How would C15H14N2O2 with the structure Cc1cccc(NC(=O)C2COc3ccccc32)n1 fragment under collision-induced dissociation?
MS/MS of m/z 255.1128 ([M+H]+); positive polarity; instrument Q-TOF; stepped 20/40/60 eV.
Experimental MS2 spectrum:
**intense [> 30 %]** 91.055 / 255.114 / 119.050 / 109.077 / 92.050
**moderate [5–30 %]** 121.077 / 65.039 / 119.061 / 237.103 / 149.072
**faint [≤ 5 %]** 135.056
